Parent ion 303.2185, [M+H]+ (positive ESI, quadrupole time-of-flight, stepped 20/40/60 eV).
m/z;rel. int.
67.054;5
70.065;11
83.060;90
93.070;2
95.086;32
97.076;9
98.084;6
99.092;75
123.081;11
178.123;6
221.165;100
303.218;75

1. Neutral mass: 302.2107
2. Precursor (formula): C17H27N4O+
3. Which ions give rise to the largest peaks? 221.165 C13H21N2O+, 123.081 C8H11O+, 99.092 C5H11N2+, 95.086 C7H11+, 83.060 C4H7N2+
4. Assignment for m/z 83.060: C4H7N2+
5. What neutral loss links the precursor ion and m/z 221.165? C4H6N2
6. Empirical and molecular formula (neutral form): C17H26N4O
7. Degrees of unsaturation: 7
8. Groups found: amide, tertiary amine, piperazine, imidazole
9. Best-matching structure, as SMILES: C1(CC(=O)N2CCN(C)C(c3nccn3C)C2)=CCCCC1
